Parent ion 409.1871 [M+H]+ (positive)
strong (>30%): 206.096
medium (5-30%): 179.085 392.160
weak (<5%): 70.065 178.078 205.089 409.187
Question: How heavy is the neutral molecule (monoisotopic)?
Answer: 408.1798
Question: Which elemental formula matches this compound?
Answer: C22H24N4O4
Question: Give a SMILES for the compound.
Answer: NC(=O)NCCCC(NC(=O)Cn1c(-c2ccccc2)cc2ccccc21)C(=O)O
Question: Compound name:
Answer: EiM08-07336
Question: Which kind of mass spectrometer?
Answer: Orbitrap ID-X
Question: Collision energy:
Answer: merged NCE 15/20/60
